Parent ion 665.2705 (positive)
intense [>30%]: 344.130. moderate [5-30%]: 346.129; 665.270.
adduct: [2M+Na]+
formula: C17H23NO3S
rdbe: 7
instrument: Bruker timsTOF Pro 2
collision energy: 20 eV
ccs: 260.6
